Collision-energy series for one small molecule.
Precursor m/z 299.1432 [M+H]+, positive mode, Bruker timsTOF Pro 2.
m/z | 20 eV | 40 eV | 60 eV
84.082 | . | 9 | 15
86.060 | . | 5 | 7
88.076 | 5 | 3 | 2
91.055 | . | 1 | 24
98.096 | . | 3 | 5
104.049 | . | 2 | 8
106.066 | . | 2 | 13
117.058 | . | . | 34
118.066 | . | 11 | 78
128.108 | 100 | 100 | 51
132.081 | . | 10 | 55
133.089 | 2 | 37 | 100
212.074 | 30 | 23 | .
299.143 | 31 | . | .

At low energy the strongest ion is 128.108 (C7H14NO+), but at high energy 133.089 (C9H11N+) outgrows it.
{"fragments": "212.074 C10H14NO2S+, 133.089 C9H11N+, 132.081 C9H10N+, 128.108 C7H14NO+, 118.066 C8H8N+, 117.058 C8H7N+, 84.082 C5H10N+", "formula": "C14H22N2O3S", "smiles": "CC(CN1CCOCC1)Nc1ccc(S(C)(=O)=O)cc1"}
